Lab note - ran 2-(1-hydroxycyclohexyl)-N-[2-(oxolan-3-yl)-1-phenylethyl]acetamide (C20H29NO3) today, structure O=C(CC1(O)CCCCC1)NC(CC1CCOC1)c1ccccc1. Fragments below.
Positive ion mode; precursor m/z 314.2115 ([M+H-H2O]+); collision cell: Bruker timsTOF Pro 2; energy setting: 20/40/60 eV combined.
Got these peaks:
129.071:100[C10H9+] 157.102:45[C12H13+] 128.063:27[C10H8+] 140.108:24[C8H14NO+] 142.078:16[C11H10+] 115.055:15[C9H7+] 91.055:13[C7H7+] 131.086:12[C10H11+] 81.070:9[C6H9+] 127.055:7[C10H7+] 141.071:6[C11H9+] 117.070:4[C9H9+] 95.086:4[C7H11+] 314.212:4[C20H28NO2+] 98.097:3[C6H12N+] 105.070:3[C8H9+]
